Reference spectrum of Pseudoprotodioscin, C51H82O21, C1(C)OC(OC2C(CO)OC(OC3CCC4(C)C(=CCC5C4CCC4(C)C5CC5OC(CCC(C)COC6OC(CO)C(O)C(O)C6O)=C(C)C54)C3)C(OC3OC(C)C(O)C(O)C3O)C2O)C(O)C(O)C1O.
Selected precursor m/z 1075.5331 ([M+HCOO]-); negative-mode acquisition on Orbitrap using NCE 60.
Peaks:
30-100%	71.0134 / 101.0240 / 85.0291 / 89.0237 / 73.0291 / 113.0241
